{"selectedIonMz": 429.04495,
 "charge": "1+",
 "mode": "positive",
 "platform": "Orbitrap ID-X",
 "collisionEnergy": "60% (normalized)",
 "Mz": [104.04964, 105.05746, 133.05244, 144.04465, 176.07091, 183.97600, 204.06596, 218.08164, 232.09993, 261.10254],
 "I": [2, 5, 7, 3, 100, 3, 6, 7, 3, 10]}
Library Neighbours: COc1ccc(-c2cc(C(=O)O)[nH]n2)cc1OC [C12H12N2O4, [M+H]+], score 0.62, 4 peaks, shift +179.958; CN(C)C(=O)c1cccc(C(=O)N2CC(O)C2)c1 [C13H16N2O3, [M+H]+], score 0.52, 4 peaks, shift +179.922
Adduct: [M+H]+
Formula: C20H17BrN2O4
Fragments: 261.10254 C17H13N2O+, 218.08164 C12H12NO3+, 176.07091 C10H10NO2+
Groups: ester, amide, methoxy, benzene ring, pyridine, aryl bromide
Smiles: COC(=O)c1cc(OCC(=O)Nc2ccc(Br)cc2)c2cc(C)ccc2n1
